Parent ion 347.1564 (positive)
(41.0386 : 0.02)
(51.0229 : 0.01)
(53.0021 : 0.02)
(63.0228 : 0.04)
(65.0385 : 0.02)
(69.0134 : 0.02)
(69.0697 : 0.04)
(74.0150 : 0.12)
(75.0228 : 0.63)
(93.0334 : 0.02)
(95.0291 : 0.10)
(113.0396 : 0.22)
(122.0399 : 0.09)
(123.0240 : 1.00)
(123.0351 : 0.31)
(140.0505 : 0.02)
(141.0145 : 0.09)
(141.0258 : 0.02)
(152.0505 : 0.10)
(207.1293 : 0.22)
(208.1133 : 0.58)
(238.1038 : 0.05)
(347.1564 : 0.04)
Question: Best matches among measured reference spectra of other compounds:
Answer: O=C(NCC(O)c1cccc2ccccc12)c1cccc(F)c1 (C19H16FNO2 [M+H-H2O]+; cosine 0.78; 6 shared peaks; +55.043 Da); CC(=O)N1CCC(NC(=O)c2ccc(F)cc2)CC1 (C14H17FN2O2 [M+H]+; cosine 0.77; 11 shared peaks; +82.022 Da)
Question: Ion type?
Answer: [M+H]+
Question: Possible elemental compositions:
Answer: C19H20F2N2O2 (-0.5 ppm), C22H22N2S (-3.6 ppm), C16H21F3N2O3 (-3.8 ppm), C12H26O11 (+4.7 ppm); 33 CHNOPSFCl formulas within 5 ppm
Question: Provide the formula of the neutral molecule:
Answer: C19H20F2N2O2
Question: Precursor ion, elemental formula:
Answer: C19H21F2N2O2+
Question: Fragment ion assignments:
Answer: 208.1133 C12H15FNO+, 207.1293 C12H16FN2+, 123.0240 C7H4FO+, 75.0228 C6H3+, 74.0150 C6H2+
Question: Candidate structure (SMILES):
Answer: c1(C(=O)NCC(C)(C)CNC(=O)c2ccccc2F)ccccc1F
Question: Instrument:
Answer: Orbitrap ID-X, MSn scans merged into one pseudo-MS2
Question: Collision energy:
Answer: merged NCE 20/30/40/60
